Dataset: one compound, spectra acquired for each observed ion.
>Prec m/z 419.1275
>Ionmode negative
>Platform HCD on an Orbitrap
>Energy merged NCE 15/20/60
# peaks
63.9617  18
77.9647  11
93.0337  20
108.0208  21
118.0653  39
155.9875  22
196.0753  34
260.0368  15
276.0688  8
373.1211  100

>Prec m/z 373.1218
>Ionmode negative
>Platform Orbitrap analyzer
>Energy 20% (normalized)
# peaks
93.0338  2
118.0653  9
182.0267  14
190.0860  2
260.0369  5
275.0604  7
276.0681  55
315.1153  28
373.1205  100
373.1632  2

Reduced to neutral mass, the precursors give 374.1293 from 419.1275 as [M+HCOO]-; 374.1291 from 373.1218 as [M-H]-.
Q: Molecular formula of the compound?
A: C19H22N2O4S
Q: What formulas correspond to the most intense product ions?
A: from the [M-H]- precursor, 315.1153 C17H19N2O2S-, 182.0267 C8H8NO2S-, 118.0653 C8H8N-
Q: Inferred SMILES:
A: CC(NS(=O)(=O)c1ccc(OCC(=O)NC2CC2)cc1)c1ccccc1
